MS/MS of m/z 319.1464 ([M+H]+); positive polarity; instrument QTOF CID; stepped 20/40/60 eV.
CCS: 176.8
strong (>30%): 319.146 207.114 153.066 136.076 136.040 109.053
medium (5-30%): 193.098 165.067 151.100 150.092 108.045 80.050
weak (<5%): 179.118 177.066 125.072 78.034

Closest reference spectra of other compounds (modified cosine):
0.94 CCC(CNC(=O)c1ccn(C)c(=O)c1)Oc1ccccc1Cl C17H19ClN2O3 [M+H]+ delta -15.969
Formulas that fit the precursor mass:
C17H19FN2O3 (+3.6 ppm), C14H23ClF4O (+5.6 ppm), C15H19ClN6 (+9.9 ppm); 48 CHNOPSFCl formulas within 10 ppm
Elemental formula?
C17H19FN2O3
Give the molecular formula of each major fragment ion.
179.118 C10H15N2O+; 177.066 C9H9N2O2+; 153.066 C7H9N2O2+; 150.092 C9H12NO+; 136.076 C8H10NO+; 109.053 C6H7NO+; 80.050 C5H6N+; 78.034 C5H4N+
IHD?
9
Compound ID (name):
N-[2-(2-fluorophenoxy)butyl]-1-methyl-2-oxo-1,2-dihydropyridine-4-carboxamide
Structural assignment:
CCC(CNC(=O)c1ccn(C)c(=O)c1)Oc1ccccc1F
